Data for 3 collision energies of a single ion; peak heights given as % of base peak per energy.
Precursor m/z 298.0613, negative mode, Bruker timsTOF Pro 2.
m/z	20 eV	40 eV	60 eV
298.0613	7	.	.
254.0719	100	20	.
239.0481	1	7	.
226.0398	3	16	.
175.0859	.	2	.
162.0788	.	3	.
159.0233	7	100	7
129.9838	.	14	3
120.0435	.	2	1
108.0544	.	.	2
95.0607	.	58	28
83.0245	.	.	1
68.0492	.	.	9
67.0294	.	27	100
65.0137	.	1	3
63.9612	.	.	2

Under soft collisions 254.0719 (C9H12N5O2S-) leads; under hard collisions 67.0294 (C3H3N2-) leads.
Adduct: [M-H]-
Formula: C10H13N5O4S
Smiles: C(=O)(O)c1c(NS(=O)(=O)c2ccnn2CC)cnn1C
